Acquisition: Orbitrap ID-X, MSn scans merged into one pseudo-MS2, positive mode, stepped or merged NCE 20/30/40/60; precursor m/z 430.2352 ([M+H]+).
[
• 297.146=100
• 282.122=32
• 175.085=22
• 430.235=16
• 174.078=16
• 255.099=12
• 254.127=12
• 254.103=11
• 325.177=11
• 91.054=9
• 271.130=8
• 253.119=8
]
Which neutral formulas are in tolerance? C19H38F2NO3PS (+0.3 ppm), C24H27N7O (+0.5 ppm), C15H33ClFN7O4 (+2.9 ppm); 43 CHNOPSFCl formulas within 5 ppm. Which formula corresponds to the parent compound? C24H27N7O. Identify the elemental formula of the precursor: C24H28N7O+. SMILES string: COc1ccc(Nc2nc(N3CCN(Cc4ccccc4)CC3)nc3c2cnn3C)cc1.
